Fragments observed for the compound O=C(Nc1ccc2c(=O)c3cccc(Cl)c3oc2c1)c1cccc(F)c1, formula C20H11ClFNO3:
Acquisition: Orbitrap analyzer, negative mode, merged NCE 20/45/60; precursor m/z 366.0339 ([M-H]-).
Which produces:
**abundant (30-100%)** 366.0322
**less abundant (5-30%)** 41.9979; 75.0232; 95.0293; 244.9995; 269.9948
**low abundance (0-5%)** 226.0050
